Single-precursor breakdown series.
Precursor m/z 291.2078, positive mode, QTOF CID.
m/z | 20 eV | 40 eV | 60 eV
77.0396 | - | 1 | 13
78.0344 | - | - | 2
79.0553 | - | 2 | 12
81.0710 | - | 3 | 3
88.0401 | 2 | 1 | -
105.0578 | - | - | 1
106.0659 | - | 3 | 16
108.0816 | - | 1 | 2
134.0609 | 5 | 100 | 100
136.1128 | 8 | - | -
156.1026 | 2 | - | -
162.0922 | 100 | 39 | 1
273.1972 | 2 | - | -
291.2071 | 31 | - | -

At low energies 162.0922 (C10H12NO+) dominates the spectrum; 134.0609 (C8H8NO+) does so at high energies.
- So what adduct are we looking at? [M+H]+
- Anyone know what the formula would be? C17H26N2O2
- Annotated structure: CN(C(=O)c1ccn(C)c1C1CCC1)C1CCCCC1O
